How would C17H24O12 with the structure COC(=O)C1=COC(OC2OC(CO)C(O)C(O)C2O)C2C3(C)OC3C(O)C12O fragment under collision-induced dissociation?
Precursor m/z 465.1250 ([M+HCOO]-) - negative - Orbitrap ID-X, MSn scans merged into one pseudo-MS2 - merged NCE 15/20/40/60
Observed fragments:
strong (>30%): 68.9980 159.0298 257.0660
medium (5-30%): 44.9979 59.0136 71.0137 89.0243 99.0086 101.0243 119.0350 127.0035 131.0349 161.0244 179.0560 193.0503 221.0452 239.0556 401.1074 419.1177 465.1229
